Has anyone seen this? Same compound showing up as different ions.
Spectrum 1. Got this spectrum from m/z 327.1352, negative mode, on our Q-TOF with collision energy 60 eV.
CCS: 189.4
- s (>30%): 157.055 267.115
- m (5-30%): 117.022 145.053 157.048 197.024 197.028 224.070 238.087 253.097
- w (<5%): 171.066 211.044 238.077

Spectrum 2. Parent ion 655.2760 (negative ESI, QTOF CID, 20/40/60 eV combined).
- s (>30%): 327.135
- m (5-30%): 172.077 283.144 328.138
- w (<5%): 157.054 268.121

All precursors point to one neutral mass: 328.1425 from 327.1352 as [M-H]-, 328.1416 from 655.2760 as [2M-H]-.
FORMULA	C18H20N2O4
FRAGMENTS	from the [2M-H]- precursor, 327.135 C18H19N2O4-, 283.144 C17H19N2O2-, 172.077 C11H10NO-
SMILES	COc1ccc2nc(C)c(C(=O)N3CCC(C(=O)O)CC3)cc2c1
